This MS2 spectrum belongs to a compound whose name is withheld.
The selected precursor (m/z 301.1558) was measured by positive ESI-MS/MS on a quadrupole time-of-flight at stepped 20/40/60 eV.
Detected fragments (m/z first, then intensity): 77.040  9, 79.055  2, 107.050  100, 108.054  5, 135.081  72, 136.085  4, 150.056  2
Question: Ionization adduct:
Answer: [M+H]+
Question: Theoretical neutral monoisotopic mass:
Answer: 300.1474
Question: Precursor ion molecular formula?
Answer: C17H21N2O3+
Question: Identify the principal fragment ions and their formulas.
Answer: 135.081 C9H11O+; 107.050 C7H7O+; 77.040 C6H5+
Question: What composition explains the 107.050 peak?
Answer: C7H7O+
Question: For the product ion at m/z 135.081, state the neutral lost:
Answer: C8H10N2O2
Question: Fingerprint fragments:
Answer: 107.050 = hydroxybenzyl; 77.040 = phenyl
Question: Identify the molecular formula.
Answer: C17H20N2O3
Question: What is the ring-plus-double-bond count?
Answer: 9
Question: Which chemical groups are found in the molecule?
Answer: amide; benzene ring; pyridine
Question: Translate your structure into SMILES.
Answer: CCOc1ccc(CNC(=O)c2cn(C)c(C)cc2=O)cc1
